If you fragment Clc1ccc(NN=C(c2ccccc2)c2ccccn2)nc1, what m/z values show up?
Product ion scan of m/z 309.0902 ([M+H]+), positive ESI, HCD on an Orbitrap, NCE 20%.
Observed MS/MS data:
abundant, 30-100%: 181.076, 309.091, 230.048
less abundant, 5-30%: 80.050, 128.014, 96.044, 246.103
low abundance, 0-5%: 273.114, 169.089, 79.042, 182.084
